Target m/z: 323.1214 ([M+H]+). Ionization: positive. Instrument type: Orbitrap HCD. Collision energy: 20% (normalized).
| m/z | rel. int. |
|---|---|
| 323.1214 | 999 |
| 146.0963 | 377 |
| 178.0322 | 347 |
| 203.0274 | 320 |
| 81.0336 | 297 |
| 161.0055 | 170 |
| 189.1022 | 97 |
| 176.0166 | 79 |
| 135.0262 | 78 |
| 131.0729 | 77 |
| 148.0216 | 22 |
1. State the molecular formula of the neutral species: C19H18N2OS
2. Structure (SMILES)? Cc1cc(C)c(C=NNC(=O)c2csc3ccccc23)c(C)c1
